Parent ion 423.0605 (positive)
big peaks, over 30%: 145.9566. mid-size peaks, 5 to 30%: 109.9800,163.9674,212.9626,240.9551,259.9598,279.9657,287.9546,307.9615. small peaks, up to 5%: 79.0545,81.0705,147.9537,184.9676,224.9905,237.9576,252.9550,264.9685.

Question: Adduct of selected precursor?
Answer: [M+H]+
Question: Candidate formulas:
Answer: C13H16Cl2F4N4O3 (-0.8 ppm), C13H18ClF3N2O6S (+1.4 ppm), C16H15Cl2F3N4O2 (+1.9 ppm), C23H13F2O4P (+3.0 ppm), C20H9ClF2N6O (+9.0 ppm); 316 CHNOPSFCl formulas within 10 ppm
Question: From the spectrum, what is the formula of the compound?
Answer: C16H15Cl2F3N4O2
Question: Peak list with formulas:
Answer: 307.9615 C10H3Cl2F3N3O+, 279.9657 C9H3Cl2F3N3+
Question: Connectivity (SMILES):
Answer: CC=CCC(CO)NC(=O)c1cnn(-c2ncc(Cl)cc2Cl)c1C(F)(F)F
Question: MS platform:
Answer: Bruker timsTOF Pro 2
Question: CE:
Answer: 60 eV
Question: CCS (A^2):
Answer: 190.1
